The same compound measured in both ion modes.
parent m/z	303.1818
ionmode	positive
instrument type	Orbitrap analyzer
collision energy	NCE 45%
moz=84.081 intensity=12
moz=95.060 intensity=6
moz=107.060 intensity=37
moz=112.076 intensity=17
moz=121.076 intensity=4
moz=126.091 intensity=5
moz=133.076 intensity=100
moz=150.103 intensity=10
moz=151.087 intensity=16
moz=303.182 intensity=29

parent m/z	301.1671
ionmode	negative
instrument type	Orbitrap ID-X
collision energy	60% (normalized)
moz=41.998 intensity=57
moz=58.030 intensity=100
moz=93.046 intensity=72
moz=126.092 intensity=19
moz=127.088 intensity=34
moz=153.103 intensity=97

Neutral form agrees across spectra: 302.1745 from 303.1818 as [M+H]+; 302.1744 from 301.1671 as [M-H]-.
{"formula": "C16H22N4O2", "fragments": "from the [M+H]+ precursor, 151.087 C8H11N2O+; 133.076 C8H9N2+; 112.076 C6H10NO+; 107.060 C6H7N2+; 84.081 C5H10N+", "name": "1-acetyl-N-[1-(pyridin-2-yl)azetidin-3-yl]piperidine-4-carboxamide", "smiles": "CC(=O)N1CCC(C(=O)NC2CN(c3ccccn3)C2)CC1"}
